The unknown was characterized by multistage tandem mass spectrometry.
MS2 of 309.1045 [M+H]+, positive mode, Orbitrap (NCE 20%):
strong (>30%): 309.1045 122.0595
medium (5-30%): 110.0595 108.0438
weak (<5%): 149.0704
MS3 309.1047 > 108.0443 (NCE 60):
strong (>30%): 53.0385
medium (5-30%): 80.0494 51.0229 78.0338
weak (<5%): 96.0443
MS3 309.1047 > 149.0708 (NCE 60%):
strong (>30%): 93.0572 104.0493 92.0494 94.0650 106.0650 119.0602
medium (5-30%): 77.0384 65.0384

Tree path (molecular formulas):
C15H15F2N2O3+ -(C9H9F2NO2)-> C6H6NO+
C15H15F2N2O3+ -(C7H6F2O2)-> C8H9N2O+
Formula	C15H14F2N2O3
Smiles	COc1ncccc1CNC(=O)COc1ccc(F)c(F)c1
Name	2-(3,4-DIFLUOROPHENOXY)-N-[(2-METHOXYPYRIDIN-3-YL)METHYL]ACETAMIDE
